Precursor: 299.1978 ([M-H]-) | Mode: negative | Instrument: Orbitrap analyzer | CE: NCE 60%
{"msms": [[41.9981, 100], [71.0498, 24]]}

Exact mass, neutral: 300.2049. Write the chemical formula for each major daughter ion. 71.0498 C4H7O-, 41.9981 CNO-. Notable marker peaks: 41.9981 = cyanate. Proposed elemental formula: C15H28N2O4. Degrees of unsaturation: 3. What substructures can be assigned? alcohol, urea, morpholine. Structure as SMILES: C1C(C(C)C)OCCN1C(=O)NCCC1(O)CCOCC1.
